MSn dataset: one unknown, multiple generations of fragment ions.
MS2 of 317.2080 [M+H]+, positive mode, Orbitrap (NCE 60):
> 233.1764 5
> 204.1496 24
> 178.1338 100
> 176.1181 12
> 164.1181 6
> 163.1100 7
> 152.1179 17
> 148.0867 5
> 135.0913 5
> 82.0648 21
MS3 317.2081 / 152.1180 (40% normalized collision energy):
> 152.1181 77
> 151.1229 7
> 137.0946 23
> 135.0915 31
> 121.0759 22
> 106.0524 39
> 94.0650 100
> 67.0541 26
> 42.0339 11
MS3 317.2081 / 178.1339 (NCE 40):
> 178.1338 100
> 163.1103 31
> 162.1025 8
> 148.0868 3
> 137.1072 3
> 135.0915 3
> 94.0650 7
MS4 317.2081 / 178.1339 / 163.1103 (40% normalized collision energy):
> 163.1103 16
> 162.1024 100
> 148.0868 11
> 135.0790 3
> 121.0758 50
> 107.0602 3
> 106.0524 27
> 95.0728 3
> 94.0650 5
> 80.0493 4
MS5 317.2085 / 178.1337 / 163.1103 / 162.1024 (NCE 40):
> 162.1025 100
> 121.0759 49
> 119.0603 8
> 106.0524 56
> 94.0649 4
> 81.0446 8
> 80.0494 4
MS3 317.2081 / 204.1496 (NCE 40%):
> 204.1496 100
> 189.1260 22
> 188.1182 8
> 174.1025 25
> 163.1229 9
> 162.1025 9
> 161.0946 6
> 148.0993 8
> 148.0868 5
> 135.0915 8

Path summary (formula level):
C16H25N6O+, minus C8H11N3O gives C8H14N3+
C16H25N6O+, minus C6H9N3O gives C10H16N3+, minus CH3 gives C9H13N3+, minus H gives C9H12N3+
C16H25N6O+, minus C4H7N3O gives C12H18N3+
Neutral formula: C16H24N6O
What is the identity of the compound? 5-ethyl-2,4-dimethyl-6-{4-[(5-methyl-1,3,4-oxadiazol-2-yl)methyl]piperazin-1-yl}pyrimidine
Molecular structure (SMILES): CCc1c(C)nc(C)nc1N1CCN(Cc2nnc(C)o2)CC1
